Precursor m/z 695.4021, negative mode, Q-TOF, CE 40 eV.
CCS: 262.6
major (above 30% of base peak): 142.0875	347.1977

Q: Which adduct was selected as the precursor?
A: [2M-H]-
Q: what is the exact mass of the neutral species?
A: 348.2049
Q: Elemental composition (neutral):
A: C19H28N2O4
Q: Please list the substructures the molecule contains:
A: carboxylic acid; urea; benzene ring; piperidine
Q: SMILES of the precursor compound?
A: CC1CC(C(=O)O)CN(C(=O)NCCc2ccc(OC(C)C)cc2)C1
